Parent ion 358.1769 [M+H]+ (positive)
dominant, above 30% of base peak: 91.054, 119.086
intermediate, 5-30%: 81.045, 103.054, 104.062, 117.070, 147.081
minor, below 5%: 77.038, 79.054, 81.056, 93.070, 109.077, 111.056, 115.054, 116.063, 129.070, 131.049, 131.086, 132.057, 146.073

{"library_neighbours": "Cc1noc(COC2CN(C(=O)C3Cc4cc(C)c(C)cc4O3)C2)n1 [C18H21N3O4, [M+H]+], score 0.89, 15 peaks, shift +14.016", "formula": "C19H23N3O4", "precursor_ion": "C19H24N3O4+", "smiles": "CCc1noc(COC2CN(C(=O)C3Cc4cc(C)c(C)cc4O3)C2)n1", "instrument": "Bruker timsTOF Pro 2", "collision_energy": "60 eV", "ccs": "176.5"}
